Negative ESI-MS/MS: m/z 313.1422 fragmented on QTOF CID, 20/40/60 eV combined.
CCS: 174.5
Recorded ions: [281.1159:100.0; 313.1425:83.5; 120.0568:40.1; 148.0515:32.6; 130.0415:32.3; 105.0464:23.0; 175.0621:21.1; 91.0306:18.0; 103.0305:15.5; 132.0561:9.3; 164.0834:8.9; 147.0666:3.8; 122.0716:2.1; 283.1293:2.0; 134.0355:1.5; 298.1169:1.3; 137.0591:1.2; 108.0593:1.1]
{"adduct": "[M-H]-", "neutral_losses": "CH4O (methanol) to 281.1159", "formula": "C15H18N6O2", "smiles": "COC1CC(c2nc(C)n[nH]2)N(C(=O)c2cc(C#N)cn2C)C1"}
